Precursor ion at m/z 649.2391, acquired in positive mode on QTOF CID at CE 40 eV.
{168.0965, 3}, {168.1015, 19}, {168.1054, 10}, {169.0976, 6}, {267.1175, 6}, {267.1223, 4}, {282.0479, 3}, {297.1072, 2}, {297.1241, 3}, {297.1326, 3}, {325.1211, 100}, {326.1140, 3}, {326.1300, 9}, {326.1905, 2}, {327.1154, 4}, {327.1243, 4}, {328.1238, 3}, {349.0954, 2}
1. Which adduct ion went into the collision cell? [2M+H]+
2. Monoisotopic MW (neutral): 324.1144
3. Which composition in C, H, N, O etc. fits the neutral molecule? C15H20N2O4S
4. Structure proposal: O=C1OCCC1N1CCCC(NS(=O)(=O)c2ccccc2)C1
